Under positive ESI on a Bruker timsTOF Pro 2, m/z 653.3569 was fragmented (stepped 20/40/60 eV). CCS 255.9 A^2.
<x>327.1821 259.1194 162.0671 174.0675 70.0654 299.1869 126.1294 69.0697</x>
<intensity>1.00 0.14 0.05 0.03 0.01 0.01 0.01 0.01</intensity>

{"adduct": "[2M+H]+", "formula": "C18H22N4O2", "fragments": "327.1821 C18H23N4O2+, 259.1194 C13H15N4O2+, 162.0671 C8H8N3O+", "groups": "amide, benzene ring", "smiles": "CC(C1CC1)N(C(=O)COc1cccc(-n2cncn2)c1)C1CC1"}
